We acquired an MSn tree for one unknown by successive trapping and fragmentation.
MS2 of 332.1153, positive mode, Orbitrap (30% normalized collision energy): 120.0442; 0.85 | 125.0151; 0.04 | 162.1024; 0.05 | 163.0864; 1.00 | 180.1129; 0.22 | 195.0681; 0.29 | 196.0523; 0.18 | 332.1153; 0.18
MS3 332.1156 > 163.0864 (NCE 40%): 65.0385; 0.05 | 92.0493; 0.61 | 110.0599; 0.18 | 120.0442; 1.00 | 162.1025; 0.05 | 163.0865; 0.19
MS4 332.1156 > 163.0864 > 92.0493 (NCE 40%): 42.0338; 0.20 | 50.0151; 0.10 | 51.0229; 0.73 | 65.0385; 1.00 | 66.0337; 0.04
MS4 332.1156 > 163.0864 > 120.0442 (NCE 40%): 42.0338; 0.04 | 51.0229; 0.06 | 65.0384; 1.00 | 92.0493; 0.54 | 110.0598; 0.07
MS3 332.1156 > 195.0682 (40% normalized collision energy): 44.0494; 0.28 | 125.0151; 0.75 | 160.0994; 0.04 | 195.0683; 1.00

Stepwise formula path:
C17H19ClN3O2+ -(C8H8ClNO)-> C9H11N2O+ -(C3H5NO)-> C6H6N+
C17H19ClN3O2+ -(C8H8ClNO)-> C9H11N2O+ -(C2H5N)-> C7H6NO+
C17H19ClN3O2+ -(C7H7NO2)-> C10H12ClN2+
Determine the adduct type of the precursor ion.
[M+H]+
Candidate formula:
C17H18ClN3O2
Which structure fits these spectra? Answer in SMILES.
Cc1ccc(C(=O)NCCNC(=O)Cc2ccc(Cl)cc2)cn1
What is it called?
N-(2-{[(4-chlorophenyl)acetyl]amino}ethyl)-6-methylnicotinamide
